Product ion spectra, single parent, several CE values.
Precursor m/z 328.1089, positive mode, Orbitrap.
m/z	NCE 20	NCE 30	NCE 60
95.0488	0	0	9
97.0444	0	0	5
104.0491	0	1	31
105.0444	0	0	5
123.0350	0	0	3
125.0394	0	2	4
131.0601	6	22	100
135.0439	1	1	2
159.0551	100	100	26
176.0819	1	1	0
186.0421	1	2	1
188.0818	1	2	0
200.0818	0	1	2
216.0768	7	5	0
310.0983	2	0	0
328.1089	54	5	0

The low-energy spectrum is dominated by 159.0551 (C9H7N2O+), the high-energy spectrum by 131.0601 (C8H7N2+).
Which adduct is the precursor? [M+H]+. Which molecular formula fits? C17H14FN3O3. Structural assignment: O=C(COc1ccc(F)cc1)NCc1nccnc1-c1ccco1.
